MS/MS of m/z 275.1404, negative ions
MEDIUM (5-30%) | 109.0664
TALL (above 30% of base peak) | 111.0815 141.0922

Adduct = [M-H]-
Formula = C15H20N2O3
Fragments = 141.0922 C8H13O2-; 111.0815 C7H11O-; 109.0664 C7H9O-
Smiles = COC(=O)C1(CNC(=O)c2ccncc2)CCCCC1
Instrument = Bruker timsTOF Pro 2
Collision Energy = 40 eV
Ccs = 168.8
